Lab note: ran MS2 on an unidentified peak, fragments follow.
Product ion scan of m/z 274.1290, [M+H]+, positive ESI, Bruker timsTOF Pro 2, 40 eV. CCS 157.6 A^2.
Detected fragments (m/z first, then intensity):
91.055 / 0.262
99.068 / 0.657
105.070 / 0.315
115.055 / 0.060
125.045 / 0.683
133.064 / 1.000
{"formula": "C13H15N5O2", "groups": "alcohol; urea; benzene ring", "smiles": "Cn1ncnc1NC(=O)NC1c2ccccc2CC1O"}
